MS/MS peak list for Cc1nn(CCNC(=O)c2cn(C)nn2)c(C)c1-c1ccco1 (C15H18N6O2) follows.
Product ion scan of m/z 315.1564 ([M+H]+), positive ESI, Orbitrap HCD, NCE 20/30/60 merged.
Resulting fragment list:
44.0496 9
72.0443 25
82.0288 100
125.0708 29
153.0769 94
189.1021 50
216.1130 9
315.1560 64
